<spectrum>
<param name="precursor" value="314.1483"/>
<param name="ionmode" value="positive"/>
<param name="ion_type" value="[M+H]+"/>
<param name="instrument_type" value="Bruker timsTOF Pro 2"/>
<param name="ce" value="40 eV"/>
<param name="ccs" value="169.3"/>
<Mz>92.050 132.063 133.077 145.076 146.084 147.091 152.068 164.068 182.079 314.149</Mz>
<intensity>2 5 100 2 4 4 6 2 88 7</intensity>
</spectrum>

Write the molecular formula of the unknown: C15H18F3N3O. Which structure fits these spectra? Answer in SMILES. Cc1ccc2ncc(CN3CCC(O)(C(F)(F)F)CC3)n2c1.
